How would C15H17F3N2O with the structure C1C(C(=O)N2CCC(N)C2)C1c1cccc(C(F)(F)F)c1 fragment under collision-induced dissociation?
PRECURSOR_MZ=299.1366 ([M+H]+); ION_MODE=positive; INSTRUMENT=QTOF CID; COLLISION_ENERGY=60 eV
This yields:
above 30% of base peak: 115.0551,116.0629,144.0580 [C10H8O+],145.0473,159.0428 [C8H6F3+],164.0444,165.0520,193.0470 [C11H7F2O+],195.0426 [C11H6F3+]. 5-30%: 125.0394,127.0550,175.0365.
